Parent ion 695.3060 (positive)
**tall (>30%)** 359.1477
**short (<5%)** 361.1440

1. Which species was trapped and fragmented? [2M+Na]+
2. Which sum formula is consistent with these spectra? C19H20N4O2
3. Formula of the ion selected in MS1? C38H40N8NaO4+
4. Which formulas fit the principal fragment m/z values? 359.1477 C19H20N4NaO2+
5. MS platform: Bruker timsTOF Pro 2
6. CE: 20 eV
7. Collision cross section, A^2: 257.9
